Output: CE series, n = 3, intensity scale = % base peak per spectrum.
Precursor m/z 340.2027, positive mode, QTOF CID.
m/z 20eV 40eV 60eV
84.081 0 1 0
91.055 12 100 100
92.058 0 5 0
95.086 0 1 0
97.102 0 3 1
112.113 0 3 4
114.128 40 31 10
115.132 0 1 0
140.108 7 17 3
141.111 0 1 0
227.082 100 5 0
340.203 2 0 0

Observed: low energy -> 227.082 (C13H11N2O2+) base peak; high energy -> 91.055 (C7H7+) base peak.
{"adduct": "[M+H]+", "fragments": "227.082 C13H11N2O2+, 140.108 C8H14NO+, 114.128 C7H16N+, 91.055 C7H7+", "formula": "C20H25N3O2", "smiles": "CCC1CCCCN1C(=O)Nc1cccn(Cc2ccccc2)c1=O"}
